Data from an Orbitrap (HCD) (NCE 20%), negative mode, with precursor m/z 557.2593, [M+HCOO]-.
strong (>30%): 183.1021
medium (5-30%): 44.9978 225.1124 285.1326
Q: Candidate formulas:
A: C31H36N4OS (+0.2 ppm), C20H33FN10O5 (-1.7 ppm), C26H40O10 (-2.1 ppm), C23H32F4N8O (-4.7 ppm); 115 CHNOPSFCl formulas within 5 ppm
Q: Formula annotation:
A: C26H40O10
Q: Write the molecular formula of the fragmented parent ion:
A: C27H41O12-
Q: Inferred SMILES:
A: CC(C)(O)C1CC=C(C(=O)OCC2OC(OC(=O)C3=CCC(C(C)(C)O)CC3)C(O)C(O)C2O)CC1
Q: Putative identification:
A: Cuniloside B
